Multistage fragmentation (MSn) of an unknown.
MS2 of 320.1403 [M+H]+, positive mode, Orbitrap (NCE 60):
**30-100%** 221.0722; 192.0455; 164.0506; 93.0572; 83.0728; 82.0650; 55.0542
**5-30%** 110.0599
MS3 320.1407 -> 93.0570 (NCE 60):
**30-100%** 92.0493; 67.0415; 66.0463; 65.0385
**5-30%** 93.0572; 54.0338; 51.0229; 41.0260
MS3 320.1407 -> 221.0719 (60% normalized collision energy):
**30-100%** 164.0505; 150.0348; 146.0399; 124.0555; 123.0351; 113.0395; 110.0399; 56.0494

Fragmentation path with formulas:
C16H19FN3O3+ -(C10H12FN2O3)-> C6H7N+
C16H19FN3O3+ -(C5H9NO)-> C11H10FN2O2+
FORMULA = C16H18FN3O3
SMILES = NC(=O)C1CCN(C2CC(=O)N(c3cccc(F)c3)C2=O)CC1
NAME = 1-[1-(3-fluorophenyl)-2,5-dioxopyrrolidin-3-yl]piperidine-4-carboxamide
